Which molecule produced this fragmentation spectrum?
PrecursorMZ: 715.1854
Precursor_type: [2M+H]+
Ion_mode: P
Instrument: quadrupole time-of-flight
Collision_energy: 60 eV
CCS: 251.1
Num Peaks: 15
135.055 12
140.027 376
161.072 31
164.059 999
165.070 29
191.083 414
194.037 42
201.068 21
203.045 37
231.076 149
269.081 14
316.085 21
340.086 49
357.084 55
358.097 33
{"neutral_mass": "357.0880", "precursor_ion": "C36H33Cl2N6O6+", "fragments": "231.076 C12H11N2O3+; 194.037 C10H9ClNO+; 140.027 C7H7ClN+", "formula": "C18H16ClN3O3", "rdbe": "12", "groups": "lactam; aniline nitrogen; benzene ring; aryl chloride", "smiles": "O=C1COc2cc(NC3CCN(c4cccc(Cl)c4)C3=O)ccc2N1"}
